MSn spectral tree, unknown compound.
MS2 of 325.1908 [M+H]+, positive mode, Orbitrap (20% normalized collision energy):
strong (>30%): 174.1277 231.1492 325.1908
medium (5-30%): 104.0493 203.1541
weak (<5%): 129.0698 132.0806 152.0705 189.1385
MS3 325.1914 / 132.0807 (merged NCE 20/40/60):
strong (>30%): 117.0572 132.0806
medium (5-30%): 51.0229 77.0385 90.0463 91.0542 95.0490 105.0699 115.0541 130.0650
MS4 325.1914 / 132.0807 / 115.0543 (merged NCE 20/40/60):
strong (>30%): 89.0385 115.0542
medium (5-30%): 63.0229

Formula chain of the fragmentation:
C20H25N2O2+, minus C11H15NO2 gives C9H10N+, minus H3N gives C9H7+
Formula: C20H24N2O2
Name: 2-PHENOXY-N'-[(1Z)-1-PHENYLHEXYLIDENE]ACETOHYDRAZIDE
Smiles: CCCCCC(=NNC(=O)COc1ccccc1)c1ccccc1
